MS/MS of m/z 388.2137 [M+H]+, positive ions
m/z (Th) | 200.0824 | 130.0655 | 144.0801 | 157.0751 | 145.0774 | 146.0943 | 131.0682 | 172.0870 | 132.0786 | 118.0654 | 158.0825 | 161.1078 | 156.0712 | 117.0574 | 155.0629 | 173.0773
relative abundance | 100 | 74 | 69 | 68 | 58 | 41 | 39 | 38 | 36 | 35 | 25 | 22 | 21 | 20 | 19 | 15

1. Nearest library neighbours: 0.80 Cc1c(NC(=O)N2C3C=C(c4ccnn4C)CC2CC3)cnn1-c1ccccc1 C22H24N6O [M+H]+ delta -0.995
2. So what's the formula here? C23H25N5O
3. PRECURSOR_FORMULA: C23H26N5O+
4. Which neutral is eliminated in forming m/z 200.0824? C12H16N2
5. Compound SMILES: Cc1c(NC(=O)N2CCCN3c4ccccc4CC3C2)cnn1-c1ccccc1
6. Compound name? N-(5-methyl-1-phenyl-1H-pyrazol-4-yl)-1H,2H,3H,4H,5H,11H,11aH-[1,4]diazepino[1,2-a]indole-2-carboxamide
7. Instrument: Bruker timsTOF Pro 2
8. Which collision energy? 60 eV
9. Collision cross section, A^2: 192.2
